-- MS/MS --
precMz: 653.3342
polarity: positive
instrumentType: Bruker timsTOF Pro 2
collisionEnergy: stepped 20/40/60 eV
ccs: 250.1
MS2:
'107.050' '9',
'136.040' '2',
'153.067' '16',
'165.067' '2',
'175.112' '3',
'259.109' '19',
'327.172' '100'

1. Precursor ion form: [2M+H]+
2. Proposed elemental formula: C19H22N2O3
3. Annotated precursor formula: C38H45N4O6+
4. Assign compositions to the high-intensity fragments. 327.172 C19H23N2O3+; 259.109 C14H15N2O3+; 153.067 C7H9N2O2+
5. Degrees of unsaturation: 10
6. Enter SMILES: Cn1ccc(C(=O)NCc2ccccc2OC2CCCC2)cc1=O
